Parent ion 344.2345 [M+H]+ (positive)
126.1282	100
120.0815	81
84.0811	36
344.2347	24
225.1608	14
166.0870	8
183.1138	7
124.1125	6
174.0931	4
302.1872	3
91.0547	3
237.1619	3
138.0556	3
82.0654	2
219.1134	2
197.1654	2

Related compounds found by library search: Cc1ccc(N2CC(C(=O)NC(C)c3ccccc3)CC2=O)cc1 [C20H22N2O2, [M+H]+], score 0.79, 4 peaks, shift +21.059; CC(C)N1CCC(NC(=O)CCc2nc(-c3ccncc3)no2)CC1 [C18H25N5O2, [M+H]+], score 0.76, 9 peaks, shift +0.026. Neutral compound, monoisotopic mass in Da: 343.2260. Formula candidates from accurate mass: C15H32F3N3S (+0.9 ppm), C19H34ClNO2 (-1.7 ppm), C20H29N3O2 (+3.6 ppm); 19 CHNOPSFCl formulas within 10 ppm. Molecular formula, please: C20H29N3O2. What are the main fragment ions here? 225.1608 C12H21N2O2+, 166.0870 C9H12NO2+, 126.1282 C8H16N+, 120.0815 C8H10N+, 84.0811 C5H10N+. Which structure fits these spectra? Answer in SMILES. O=C(NC1CCN(C(C)C)CC1)C1CC(=O)N(c2ccc(C)cc2)C1. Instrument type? Bruker timsTOF Pro 2. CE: 40 eV. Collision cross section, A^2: 186.4.
